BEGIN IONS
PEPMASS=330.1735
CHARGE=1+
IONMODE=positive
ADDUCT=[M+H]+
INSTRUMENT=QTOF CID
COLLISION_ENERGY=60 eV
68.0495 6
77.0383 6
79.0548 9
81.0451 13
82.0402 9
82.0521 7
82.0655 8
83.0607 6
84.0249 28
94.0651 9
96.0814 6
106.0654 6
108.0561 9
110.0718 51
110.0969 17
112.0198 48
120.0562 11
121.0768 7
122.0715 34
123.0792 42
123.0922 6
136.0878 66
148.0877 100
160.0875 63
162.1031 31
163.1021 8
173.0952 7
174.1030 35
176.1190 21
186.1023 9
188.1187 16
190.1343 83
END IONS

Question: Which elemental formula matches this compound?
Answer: C17H20FN5O
Question: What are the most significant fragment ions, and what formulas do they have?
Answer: 190.1343 C11H16N3+, 174.1030 C10H12N3+, 162.1031 C9H12N3+, 160.0875 C9H10N3+, 123.0792 C8H11O+, 122.0715 C6H8N3+, 112.0198 C5H3FNO+, 110.0718 C5H8N3+
Question: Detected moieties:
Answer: amide, pyrrolidine, aryl fluoride
Question: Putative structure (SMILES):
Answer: O=C(c1cc(F)c[nH]1)N1CC(c2nc(C3CC3)n[nH]2)C(C2CC2)C1
